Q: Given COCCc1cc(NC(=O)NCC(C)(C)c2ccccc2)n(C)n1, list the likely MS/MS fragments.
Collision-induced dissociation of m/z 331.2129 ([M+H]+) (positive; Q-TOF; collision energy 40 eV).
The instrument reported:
# Mass,abundance,Ion
80.0495,25,C5H6N+
83.0608,36,C4H7N2+
91.0543,25,
95.0612,32,C5H7N2+
97.0764,22,C5H9N2+
107.0608,37,C6H7N2+
109.0637,46,
124.0871,1000,C6H10N3+
150.0666,696,C7H8N3O+
156.1137,82,C7H14N3O+
182.0929,78,C8H12N3O2+
